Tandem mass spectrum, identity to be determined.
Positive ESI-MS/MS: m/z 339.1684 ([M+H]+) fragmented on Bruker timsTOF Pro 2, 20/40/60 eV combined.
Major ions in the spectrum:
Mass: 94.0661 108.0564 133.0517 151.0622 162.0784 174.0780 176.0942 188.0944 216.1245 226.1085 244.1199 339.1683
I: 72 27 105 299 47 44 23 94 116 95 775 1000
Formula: C16H18N8O
Putative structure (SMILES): Cn1ncc2c(N3CCCC(C(=O)Nc4cnccn4)C3)ncnc21
